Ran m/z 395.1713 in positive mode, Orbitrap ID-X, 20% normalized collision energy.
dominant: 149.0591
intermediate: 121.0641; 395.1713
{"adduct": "[M+H]+", "formula": "C21H22N4O4", "fragments": "149.0591 C9H9O2+, 121.0641 C8H9O+", "rdbe": "13", "smiles": "CCOc1ccccc1C(=O)N1CCC(n2c(=O)[nH]c3ncccc3c2=O)CC1"}
